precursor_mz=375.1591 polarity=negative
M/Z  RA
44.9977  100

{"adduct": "[M+HCOO]-", "neutral_mass": "330.1613", "formula": "C15H26N2O4S", "groups": "amide; sulfone; piperidine", "smiles": "CC(=O)N1CCCC(C(=O)N2CCC(C)(C)S(=O)(=O)CC2)C1", "instrument": "Orbitrap ID-X", "collision_energy": "NCE 15"}
